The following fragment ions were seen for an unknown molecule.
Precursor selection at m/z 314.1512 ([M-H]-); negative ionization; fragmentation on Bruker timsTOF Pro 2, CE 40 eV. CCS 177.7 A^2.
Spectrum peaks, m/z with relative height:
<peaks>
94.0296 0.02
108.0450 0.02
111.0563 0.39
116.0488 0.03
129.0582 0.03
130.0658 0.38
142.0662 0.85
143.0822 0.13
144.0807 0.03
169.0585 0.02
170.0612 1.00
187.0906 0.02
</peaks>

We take [M-H]-, so the intact neutral weighs 314.1512 + 1.0073 = 315.1585 Da.
Accurate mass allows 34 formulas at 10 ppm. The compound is C17H21N3O3 (+0.6 ppm, 9 rings plus double bonds).
Product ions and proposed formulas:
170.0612 C11H8NO-, loss of C6H12N2O2
144.0807 C10H10N-, loss of C7H10N2O3
143.0822 C6H11N2O2-, loss of C11H9NO
142.0662 C10H8N-, loss of C7H12N2O3
130.0658 C9H8N-, loss of C8H12N2O3
129.0582 C9H7N-, loss of C8H13N2O3
111.0563 C5H7N2O-, loss of C12H13NO2
Conclusion: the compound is COC1CC(C(N)=O)N(C(=O)Cn2c(C)cc3ccccc32)C1, formula C17H21N3O3.
